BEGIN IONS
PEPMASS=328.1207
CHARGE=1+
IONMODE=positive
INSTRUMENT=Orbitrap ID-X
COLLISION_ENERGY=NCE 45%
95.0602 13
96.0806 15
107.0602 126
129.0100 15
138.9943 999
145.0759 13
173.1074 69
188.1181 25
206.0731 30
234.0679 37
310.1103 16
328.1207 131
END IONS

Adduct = [M+H]+
Formula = C18H18ClN3O
Smiles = O=C(c1cccc(Cl)c1)N1CCC2CN(c3ccccn3)CC21
